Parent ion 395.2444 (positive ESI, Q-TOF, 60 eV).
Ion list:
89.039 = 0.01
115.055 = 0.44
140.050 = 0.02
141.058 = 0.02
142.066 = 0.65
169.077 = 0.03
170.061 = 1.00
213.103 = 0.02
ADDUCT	[M+H]+
FORMULA	C23H30N4O2
SMILES	C1CN(CC(=O)NC2CCCCC2)CCN1C(=O)c1cccc2ccc(C)nc12
